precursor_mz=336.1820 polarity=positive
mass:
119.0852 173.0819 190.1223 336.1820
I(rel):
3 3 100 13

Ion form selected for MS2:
[M+H]+
Molecule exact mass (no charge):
335.1746
Formula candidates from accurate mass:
C19H21N5O (+0.3 ppm), C19H29NS2 (+1.7 ppm), C11H25N7O3S (+2.3 ppm); 14 CHNOPSFCl formulas within 5 ppm
What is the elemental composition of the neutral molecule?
C19H21N5O
Ion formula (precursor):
C19H22N5O+
Fragment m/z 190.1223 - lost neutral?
C7H6N4
Enter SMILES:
C(CNC(=O)C(CC)c1ccccc1)n1ccc(-c2cnccn2)n1
Instrument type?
Orbitrap ID-X
CE:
NCE 20%
